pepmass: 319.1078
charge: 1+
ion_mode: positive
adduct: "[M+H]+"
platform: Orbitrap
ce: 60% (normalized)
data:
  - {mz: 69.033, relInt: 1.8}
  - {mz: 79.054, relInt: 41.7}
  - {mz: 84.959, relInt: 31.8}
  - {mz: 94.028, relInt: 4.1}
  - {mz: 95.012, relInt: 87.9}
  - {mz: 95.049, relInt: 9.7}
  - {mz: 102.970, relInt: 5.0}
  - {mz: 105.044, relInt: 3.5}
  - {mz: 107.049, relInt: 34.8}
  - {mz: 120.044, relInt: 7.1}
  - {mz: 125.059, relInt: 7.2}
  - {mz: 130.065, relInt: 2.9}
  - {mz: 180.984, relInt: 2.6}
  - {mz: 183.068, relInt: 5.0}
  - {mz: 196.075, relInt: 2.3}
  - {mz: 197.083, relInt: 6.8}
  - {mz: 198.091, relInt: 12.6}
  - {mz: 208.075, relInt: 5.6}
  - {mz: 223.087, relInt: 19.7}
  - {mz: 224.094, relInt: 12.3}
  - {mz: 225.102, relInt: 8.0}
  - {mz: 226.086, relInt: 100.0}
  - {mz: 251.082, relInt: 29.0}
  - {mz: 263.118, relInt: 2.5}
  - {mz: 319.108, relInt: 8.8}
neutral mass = 318.1004
precursor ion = C19H15N2O3+
fragments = 251.082 C15H11N2O2+; 225.102 C14H13N2O+; 224.094 C14H12N2O+; 223.087 C14H11N2O+; 208.075 C14H10NO+; 120.044 C7H6NO+; 95.012 C5H3O2+; 79.054 C6H7+
formula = C19H14N2O3
rdbe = 14
name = N-[4-(6-methyl-1,3-benzoxazol-2-yl)phenyl]-2-furamide
smiles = c1(-c2ccc(NC(=O)c3ccco3)cc2)nc2ccc(C)cc2o1
